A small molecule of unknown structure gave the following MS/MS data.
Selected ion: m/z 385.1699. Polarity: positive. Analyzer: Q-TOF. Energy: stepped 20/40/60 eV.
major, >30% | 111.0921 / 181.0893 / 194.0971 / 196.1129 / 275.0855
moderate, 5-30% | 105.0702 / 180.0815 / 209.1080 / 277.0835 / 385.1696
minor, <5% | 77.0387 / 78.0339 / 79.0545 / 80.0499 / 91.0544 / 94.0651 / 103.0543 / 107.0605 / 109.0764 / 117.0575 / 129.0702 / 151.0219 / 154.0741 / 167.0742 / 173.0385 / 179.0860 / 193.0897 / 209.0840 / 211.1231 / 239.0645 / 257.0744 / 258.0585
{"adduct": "[M+H]+", "formula": "C20H24N4O2S", "smiles": "O=S(=O)(NC(Cc1ccc(C)cc1)c1ccccn1)c1c(C)nn(C)c1C"}
